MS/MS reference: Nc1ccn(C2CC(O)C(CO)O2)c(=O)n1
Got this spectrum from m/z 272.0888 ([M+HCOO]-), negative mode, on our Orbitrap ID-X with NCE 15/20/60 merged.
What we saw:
strong (>30%): 226.0828 [C9H12N3O4-] 44.9977
medium (5-30%): 93.0454 [C5H5N2-] 66.0344 41.9981 [CNO-]
